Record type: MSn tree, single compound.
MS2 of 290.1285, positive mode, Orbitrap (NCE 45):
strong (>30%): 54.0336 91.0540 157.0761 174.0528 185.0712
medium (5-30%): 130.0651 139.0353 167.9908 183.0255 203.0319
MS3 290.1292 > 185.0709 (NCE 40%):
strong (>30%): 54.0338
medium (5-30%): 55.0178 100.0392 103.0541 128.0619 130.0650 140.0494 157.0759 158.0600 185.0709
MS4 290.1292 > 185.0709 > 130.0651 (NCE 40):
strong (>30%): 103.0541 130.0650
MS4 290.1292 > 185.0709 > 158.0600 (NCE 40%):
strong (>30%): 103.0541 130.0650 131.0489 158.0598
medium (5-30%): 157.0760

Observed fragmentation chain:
C18H16N3O+ -(C7H7N)-> C11H9N2O+ -(C2HNO)-> C9H8N+
C18H16N3O+ -(C7H7N)-> C11H9N2O+ -(CHN)-> C10H8NO+
{"adduct": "[M+H]+", "formula": "C18H15N3O", "smiles": "O=C(NCc1ccccc1)c1cnnc(-c2ccccc2)c1"}
